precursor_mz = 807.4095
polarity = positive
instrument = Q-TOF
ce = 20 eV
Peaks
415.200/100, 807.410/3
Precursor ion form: [2M+Na]+. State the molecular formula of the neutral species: C24H28N2O3. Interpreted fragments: 415.200 C24H28N2NaO3+.
